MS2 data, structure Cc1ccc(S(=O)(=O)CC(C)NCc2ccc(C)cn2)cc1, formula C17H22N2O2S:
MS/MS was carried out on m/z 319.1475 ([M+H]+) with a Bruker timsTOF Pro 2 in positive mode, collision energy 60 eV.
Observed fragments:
77.039 45 C6H5+
79.055 30 C6H7+
91.054 34 C7H7+
93.057 3 C6H7N+
94.065 7 C6H8N+
106.066 100 C7H8N+
120.081 2 C8H10N+
121.077 5 C7H9N2+
CCS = 175.0
